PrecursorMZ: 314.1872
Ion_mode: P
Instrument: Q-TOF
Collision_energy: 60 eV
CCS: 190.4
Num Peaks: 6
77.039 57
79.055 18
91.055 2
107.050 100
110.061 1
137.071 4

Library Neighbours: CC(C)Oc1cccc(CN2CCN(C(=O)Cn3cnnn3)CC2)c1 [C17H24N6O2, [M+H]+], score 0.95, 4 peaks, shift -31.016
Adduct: [M+H]+
Neutral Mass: 313.1790
Candidate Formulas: C10H25ClFN7O (+1.9 ppm), C18H23N3O2 (+2.9 ppm), C10H27N5O4S (+4.9 ppm), C13H24ClN7 (+5.6 ppm), C12H28ClN3O4 (+9.9 ppm); 26 CHNOPSFCl formulas within 10 ppm
Formula: C18H23N3O2
Diagnostic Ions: 77.039 = phenyl
Groups: secondary amine; benzene ring; pyrimidine
Smiles: CC(C)Oc1cccc(Cn2cnc3c(c2=O)CCNCC3)c1
